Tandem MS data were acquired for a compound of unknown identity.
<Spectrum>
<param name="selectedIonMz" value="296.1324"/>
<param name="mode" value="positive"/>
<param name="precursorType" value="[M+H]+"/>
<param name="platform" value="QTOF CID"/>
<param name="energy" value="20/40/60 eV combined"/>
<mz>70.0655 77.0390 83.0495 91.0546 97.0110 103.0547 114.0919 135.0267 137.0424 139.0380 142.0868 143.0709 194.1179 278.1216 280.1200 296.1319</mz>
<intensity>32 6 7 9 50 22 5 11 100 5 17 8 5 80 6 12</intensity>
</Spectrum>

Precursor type [M+H]+; M(neutral) = 296.1324 - 1.0073 = 295.1251 Da.
21 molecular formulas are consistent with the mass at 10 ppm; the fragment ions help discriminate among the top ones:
C15H21NO3S +3.1 ppm, 97%
C9H22N5O2PS +6.6 ppm, 87%
C8H18FN7O2S +8.3 ppm, 67%
C15H21NO3S explains the most fragment signal, so it is taken as the formula (+3.1 ppm, 6 rings plus double bonds).
Formulas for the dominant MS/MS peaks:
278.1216 C15H20NO2S+, loss of water (H2O)
142.0868 C7H12NO2+, loss of C8H10OS
137.0424 C8H9S+, loss of C7H13NO3
97.0110 C5H5S+, loss of C10H17NO3
70.0655 C4H8N+, loss of C11H14O3S; pyrrolinium (proline/pyrrolidine immonium)
Bond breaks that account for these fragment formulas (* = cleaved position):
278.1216 *C(=O)CC(C)(C)CC(=O)N1CCCC1c1cccs1
137.0424 *CCCC(*)c1cccs1
97.0110 *C(*)c1cccs1
70.0655 *C1CCCN1*
Annotated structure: 3,3-dimethyl-5-oxo-5-[2-(thiophen-2-yl)pyrrolidin-1-yl]pentanoic acid (C15H21NO3S), CC(C)(CC(=O)O)CC(=O)N1CCCC1c1cccs1
